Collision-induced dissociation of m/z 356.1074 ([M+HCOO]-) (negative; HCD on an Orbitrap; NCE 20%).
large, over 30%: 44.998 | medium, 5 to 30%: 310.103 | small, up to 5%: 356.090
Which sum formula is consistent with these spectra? C17H17N3OS
What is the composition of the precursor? C18H18N3O3S-
Structure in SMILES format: O=C(CC(c1ccsc1)n1cccc1)NCc1ccccn1
What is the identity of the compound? EiM08-39258
